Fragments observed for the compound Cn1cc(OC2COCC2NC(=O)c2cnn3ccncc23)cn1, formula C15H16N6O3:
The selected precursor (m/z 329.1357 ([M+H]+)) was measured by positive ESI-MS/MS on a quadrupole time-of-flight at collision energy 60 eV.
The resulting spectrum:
big peaks [above 30% of base peak]:
118.0405 [C6H4N3+]; 146.0353 [C7H4N3O+]
mid-size peaks [5-30%]:
91.0297 [C5H3N2+]
small peaks [below 5%]:
79.0298 [C4H3N2+]; 80.0371 [C4H4N2+]; 174.0665 [C9H8N3O+]
CCS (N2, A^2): 177.2
